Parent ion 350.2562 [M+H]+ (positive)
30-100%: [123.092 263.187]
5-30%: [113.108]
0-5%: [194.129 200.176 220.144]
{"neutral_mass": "349.2478", "candidate_formulas": "C18H31N5O2 (+3.3 ppm), C18H39NOS2 (+4.6 ppm), C13H29F2N9 (-7.1 ppm), C17H35NO6 (+7.1 ppm); 10 CHNOPSFCl formulas within 10 ppm", "formula": "C18H31N5O2", "fragments": "263.187 C14H23N4O+; 200.176 C10H22N3O+; 123.092 C7H11N2+; 113.108 C6H13N2+", "smiles": "Cc1n[nH]c(C)c1C(C)C(=O)N1CCN(C(C)C(=O)NC(C)C)CC1", "name": "2-{4-[2-(3,5-dimethyl-1H-pyrazol-4-yl)propanoyl]piperazin-1-yl}-N-(propan-2-yl)propanamide", "instrument": "Bruker timsTOF Pro 2", "collision_energy": "40 eV", "ccs": "187.8"}
